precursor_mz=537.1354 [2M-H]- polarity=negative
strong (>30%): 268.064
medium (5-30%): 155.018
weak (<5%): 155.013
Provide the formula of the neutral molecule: C12H15NO4S. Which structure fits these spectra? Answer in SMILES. Cc1cc(C(=O)N2CCOCC2C(=O)O)c(C)s1. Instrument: Bruker timsTOF Pro 2. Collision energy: 20 eV. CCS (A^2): 219.2.
